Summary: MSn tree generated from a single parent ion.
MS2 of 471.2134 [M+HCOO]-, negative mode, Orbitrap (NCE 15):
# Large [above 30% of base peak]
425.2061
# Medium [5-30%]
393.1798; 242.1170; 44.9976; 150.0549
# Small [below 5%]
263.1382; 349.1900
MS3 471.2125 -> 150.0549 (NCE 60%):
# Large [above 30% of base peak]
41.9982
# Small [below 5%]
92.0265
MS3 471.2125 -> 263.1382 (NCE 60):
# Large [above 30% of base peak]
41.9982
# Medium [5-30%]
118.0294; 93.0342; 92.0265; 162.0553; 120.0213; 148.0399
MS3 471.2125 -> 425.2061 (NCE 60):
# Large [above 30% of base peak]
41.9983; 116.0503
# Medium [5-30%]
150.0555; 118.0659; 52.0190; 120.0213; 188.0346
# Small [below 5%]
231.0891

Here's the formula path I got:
C25H31N2O7- -(C17H23NO5)-> C8H8NO2-
C25H31N2O7- -(C11H12O4)-> C14H19N2O3-
C25H31N2O7- -(CH2O2)-> C24H29N2O5-
Question: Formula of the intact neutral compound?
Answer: C24H30N2O5
Question: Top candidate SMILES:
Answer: COC(=O)C(Cc1ccccc1)NC(=O)C(CC(C)C)NC(=O)c1ccc(OC)cc1
